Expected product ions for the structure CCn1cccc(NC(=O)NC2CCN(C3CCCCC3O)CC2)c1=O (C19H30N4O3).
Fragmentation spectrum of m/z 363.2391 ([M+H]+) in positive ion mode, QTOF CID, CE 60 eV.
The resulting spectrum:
30-100%: 93.045 111.056 137.035 139.087 165.066 | 5-30%: 79.054 81.045 81.070 84.081 109.040 119.024 207.150
